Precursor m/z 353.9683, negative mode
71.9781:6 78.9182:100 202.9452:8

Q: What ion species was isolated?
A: [M+Cl]-
Q: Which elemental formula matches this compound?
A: C10H14BrN3O2S
Q: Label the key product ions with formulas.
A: 202.9452 C5H4BrN2O2-, 78.9182 Br-, 71.9781 CN2S-
Q: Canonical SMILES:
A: CC(C)CNC(=S)NNC(=O)c1ccc(Br)o1
Q: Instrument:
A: Orbitrap ID-X
Q: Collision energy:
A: 60% (normalized)
